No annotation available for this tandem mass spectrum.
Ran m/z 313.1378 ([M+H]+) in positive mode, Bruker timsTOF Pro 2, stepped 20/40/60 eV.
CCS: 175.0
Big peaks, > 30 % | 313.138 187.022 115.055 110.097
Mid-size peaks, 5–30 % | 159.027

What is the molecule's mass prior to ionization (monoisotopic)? 312.1296
Precursor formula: C18H21N2OS+
Label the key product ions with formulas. 187.022 C11H7OS+, 159.027 C10H7S+, 110.097 C7H12N+
Interpret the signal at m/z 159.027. C10H7S+
The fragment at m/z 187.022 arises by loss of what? C7H14N2
What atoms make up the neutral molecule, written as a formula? C18H20N2OS
Ring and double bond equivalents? 10
Functional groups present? amide; tertiary amine; benzene ring; pyrrolidine; thiophene
Which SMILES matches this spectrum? O=C(NC1CCN(C2CC2)C1)c1cscc1-c1ccccc1
